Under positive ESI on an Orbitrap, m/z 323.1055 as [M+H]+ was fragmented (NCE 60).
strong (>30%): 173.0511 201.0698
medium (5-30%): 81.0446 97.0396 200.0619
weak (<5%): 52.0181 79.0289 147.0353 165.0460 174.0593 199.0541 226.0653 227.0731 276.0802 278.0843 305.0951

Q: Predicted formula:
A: C16H11FN6O
Q: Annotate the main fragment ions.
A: 200.0619 C11H7FN3+, 81.0446 C4H5N2+, 79.0289 C4H3N2+
Q: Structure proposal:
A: O=C(NNc1nc2cc(F)ccc2n2cccc12)c1cnccn1
